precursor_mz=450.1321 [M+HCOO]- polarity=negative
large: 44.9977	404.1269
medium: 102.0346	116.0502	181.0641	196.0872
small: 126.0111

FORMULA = C22H20ClN5O
SMILES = C(c1cncn1Cc1ccc(C#N)cc1)N1CCN(c2cccc(Cl)c2)C(=O)C1
INSTRUMENT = Orbitrap ID-X, MSn scans merged into one pseudo-MS2
COLLISION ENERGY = stepped or merged NCE 15/20/40/60
